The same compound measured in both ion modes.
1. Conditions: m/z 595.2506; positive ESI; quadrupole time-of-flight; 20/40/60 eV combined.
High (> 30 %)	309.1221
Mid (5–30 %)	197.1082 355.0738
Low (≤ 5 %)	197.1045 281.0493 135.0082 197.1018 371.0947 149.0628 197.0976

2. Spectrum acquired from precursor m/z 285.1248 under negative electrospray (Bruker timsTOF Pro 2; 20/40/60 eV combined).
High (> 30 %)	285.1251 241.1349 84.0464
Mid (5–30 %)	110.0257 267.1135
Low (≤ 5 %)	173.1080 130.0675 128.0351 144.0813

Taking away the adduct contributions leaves 286.1307 from 595.2506 as [2M+Na]+, 286.1321 from 285.1248 as [M-H]-.
Formula: C16H18N2O3
Fragments: from the [2M+Na]+ precursor, 309.1221 C16H18N2NaO3+, 197.1082 C13H13N2+, 197.1045 C11H14N2Na+
Smiles: Cc1cccc2[nH]cc(CCNC(=O)C3CC3C(=O)O)c12
Name: 2-{[2-(4-methyl-1H-indol-3-yl)ethyl]carbamoyl}cyclopropane-1-carboxylic acid
